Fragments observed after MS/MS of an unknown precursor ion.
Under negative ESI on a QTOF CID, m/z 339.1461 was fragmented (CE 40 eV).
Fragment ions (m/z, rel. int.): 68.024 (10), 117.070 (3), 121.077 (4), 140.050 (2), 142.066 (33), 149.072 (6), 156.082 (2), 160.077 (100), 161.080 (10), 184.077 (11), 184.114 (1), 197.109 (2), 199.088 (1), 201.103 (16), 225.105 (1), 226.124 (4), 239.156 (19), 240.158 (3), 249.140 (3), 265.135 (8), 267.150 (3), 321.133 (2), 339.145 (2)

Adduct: [M-H]-
Formula: C18H20N4O3
Smiles: O=C(NC1CC(C(=O)O)CC1n1ccnn1)c1ccc(C2CC2)cc1
